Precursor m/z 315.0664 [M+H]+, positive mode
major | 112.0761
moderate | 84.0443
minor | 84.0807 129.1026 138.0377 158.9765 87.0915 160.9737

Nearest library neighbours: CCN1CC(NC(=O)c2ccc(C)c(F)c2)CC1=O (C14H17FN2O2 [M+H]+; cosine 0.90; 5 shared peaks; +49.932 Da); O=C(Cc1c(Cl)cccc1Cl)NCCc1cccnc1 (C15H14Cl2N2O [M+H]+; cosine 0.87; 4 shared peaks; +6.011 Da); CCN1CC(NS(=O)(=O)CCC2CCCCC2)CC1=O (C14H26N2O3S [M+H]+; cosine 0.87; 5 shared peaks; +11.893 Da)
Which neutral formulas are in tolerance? C9H13ClF2N4O4 (-0.7 ppm), C14H16Cl2N2O2 (+0.8 ppm), C10H11FN6O3S (-2.0 ppm), C7H13Cl2FN8O (+5.7 ppm); 80 CHNOPSFCl formulas within 10 ppm
Deduce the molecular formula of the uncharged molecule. C14H16Cl2N2O2
Parent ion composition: C14H17Cl2N2O2+
Write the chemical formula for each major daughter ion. 112.0761 C6H10NO+, 84.0443 C4H6NO+
Best-matching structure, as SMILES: CCN1CC(NC(=O)Cc2ccc(Cl)c(Cl)c2)CC1=O
Structure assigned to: 2-(3,4-dichlorophenyl)-N-(1-ethyl-5-oxopyrrolidin-3-yl)acetamide
Which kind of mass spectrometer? Bruker timsTOF Pro 2
Collision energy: 40 eV
Collision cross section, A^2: 175.5
